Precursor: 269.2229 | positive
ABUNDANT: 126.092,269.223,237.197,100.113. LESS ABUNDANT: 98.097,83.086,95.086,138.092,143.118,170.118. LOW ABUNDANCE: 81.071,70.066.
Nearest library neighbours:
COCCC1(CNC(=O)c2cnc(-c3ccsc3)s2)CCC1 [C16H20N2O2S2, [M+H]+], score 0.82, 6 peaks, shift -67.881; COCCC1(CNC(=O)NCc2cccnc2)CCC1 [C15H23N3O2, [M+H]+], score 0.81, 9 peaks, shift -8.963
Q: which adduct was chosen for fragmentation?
[M+H]+
Which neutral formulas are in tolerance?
C15H28N2O2 (+2.0 ppm), C8H25FN8O (+7.8 ppm)
Neutral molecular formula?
C15H28N2O2
Formula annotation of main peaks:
237.197 C14H25N2O+, 126.092 C7H12NO+, 100.113 C6H14N+, 98.097 C6H12N+, 83.086 C6H11+
How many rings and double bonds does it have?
3
SMILES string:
COCCC1(CNC(=O)N2CCCCCC2)CCC1
Instrument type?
Bruker timsTOF Pro 2
Which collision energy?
20/40/60 eV combined
CCS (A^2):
166.5
